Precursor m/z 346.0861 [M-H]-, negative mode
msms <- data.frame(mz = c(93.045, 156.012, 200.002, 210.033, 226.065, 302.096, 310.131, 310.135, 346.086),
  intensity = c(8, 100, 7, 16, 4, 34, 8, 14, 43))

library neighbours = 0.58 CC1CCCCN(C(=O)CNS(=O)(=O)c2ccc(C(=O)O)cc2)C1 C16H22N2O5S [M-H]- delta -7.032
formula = C16H17N3O4S
fragments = 302.096 C15H16N3O2S-, 226.065 C9H12N3O2S-, 210.033 C8H8N3O2S-, 200.002 C7H6NO4S-, 156.012 C6H6NO2S-, 93.045 C5H5N2-
smiles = c1nc(C)nc2c1CC(NS(=O)(=O)c1cccc(C(=O)O)c1)CC2
instrument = Orbitrap ID-X
collision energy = 20% (normalized)
